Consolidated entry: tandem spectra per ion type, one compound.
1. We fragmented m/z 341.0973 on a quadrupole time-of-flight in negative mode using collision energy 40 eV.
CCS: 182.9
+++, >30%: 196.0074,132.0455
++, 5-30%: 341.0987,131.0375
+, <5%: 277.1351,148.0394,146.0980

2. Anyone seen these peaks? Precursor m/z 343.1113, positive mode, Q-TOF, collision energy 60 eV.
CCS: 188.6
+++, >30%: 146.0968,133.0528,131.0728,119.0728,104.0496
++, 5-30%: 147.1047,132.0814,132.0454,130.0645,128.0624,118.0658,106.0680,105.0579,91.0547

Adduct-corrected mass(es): 342.1046 from 341.0973 as [M-H]-; 342.1040 from 343.1113 as [M+H]+.
{"formula": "C18H18N2O3S", "fragments": "from the [M-H]- precursor, 196.0074 C8H6NO3S-; 146.0980 C10H12N-; 132.0455 C8H6NO-; 131.0375 C8H5NO-", "smiles": "O=C1Cc2cc(S(=O)(=O)Nc3cccc4c3CCCC4)ccc2N1"}
